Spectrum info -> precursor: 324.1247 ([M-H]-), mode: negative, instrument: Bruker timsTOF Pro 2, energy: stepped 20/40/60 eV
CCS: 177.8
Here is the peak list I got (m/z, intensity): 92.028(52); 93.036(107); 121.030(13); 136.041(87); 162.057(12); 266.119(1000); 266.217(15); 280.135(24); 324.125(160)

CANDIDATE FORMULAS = C19H19NO4 (+1.7 ppm), C13H21F2NO6 (-5.3 ppm), C12H21F6NS (+6.4 ppm), C9H21Cl2N9 (+7.0 ppm), C14H25F2NOS2 (-8.0 ppm); 44 CHNOPSFCl formulas within 10 ppm
FORMULA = C19H19NO4
FRAGMENTS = 266.119 C17H16NO2-; 136.041 C7H6NO2-; 93.036 C6H5O-; 92.028 C6H4O-
GROUPS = carboxylic acid, amide, benzene ring
SMILES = CC1Cc2ccccc2CN1C(=O)c1cccc(OCC(=O)O)c1
NAME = 2-[3-(3-methyl-1,2,3,4-tetrahydroisoquinoline-2-carbonyl)phenoxy]acetic acid
